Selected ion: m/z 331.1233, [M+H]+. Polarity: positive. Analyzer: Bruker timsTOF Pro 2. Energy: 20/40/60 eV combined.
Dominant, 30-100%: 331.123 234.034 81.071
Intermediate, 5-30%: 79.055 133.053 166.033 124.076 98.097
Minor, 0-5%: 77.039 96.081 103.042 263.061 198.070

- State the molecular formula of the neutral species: C16H18N4O2S
- Resolved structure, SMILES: COc1cccc(-c2nsc(NC(=O)N3CCC=C(C)C3)n2)c1
